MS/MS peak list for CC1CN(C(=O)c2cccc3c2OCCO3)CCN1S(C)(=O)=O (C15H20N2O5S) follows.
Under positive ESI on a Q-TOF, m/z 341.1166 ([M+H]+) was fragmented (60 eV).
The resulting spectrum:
Product m/z,abundance
77.0397,183
79.0185,43
79.0550,141
91.0185,44
107.0133,1000
107.0497,264
119.0134,34
120.0217,21
121.0293,93
135.0446,148
137.0232,105
163.0396,853
